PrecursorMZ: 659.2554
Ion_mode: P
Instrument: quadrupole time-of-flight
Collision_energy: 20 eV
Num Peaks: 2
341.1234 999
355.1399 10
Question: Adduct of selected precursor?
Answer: [2M+Na]+
Question: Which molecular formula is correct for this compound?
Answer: C15H18N4O4
